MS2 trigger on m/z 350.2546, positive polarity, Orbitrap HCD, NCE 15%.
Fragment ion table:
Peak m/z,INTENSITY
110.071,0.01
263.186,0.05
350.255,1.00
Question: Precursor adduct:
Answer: [M+H]+
Question: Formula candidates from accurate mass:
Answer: C18H39NOS2 (0.0 ppm), C13H32ClN9 (+1.2 ppm), C18H31N5O2 (-1.3 ppm); 5 CHNOPSFCl formulas within 5 ppm
Question: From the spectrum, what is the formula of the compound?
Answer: C18H31N5O2
Question: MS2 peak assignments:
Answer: 263.186 C14H23N4O+
Question: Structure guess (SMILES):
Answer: CC1Nc2ccnn2C(C)C1CCC(=O)NCC(C)N1CCOCC1
